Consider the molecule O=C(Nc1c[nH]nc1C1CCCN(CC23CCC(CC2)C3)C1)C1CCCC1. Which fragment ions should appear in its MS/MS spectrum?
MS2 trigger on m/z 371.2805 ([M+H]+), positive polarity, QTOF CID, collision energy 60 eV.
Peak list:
masses = [178.159, 167.129, 165.114, 150.103, 148.087, 133.076, 109.102, 107.086, 81.070, 79.055, 69.071, 67.055];
heights = [0.108, 0.148, 0.219, 0.269, 0.120, 0.104, 1.000, 0.127, 0.636, 0.262, 0.106, 0.780];
ann = ["C12H20N+", "C8H15N4+", "C8H13N4+", "C8H12N3+", "C8H10N3+", "C8H9N2+", "C8H13+", "C8H11+", "C6H9+", "C6H7+", "C5H9+", "C5H7+"]
Ion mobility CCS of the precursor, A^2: 194.2
